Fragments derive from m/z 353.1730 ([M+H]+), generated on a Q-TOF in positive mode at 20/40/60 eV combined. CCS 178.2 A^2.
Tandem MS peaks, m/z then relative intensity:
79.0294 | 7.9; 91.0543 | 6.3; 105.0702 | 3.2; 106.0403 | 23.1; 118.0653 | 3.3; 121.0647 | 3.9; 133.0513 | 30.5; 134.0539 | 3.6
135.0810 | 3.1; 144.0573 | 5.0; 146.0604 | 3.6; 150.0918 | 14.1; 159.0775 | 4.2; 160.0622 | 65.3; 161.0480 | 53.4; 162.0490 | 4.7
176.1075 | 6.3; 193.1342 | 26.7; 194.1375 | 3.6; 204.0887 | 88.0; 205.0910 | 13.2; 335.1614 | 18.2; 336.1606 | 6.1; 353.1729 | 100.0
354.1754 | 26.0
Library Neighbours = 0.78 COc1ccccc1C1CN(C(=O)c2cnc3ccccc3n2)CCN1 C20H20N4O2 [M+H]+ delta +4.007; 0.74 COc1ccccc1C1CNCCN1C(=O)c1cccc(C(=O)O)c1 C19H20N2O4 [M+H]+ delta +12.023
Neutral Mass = 352.1648
Formula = C18H20N6O2
Smiles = C(C(=O)N1CCNC(c2ccccc2OC)C1)c1nc2ncccn2n1
Name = 1-[3-(2-methoxyphenyl)piperazin-1-yl]-2-{[1,2,4]triazolo[1,5-a]pyrimidin-2-yl}ethan-1-one
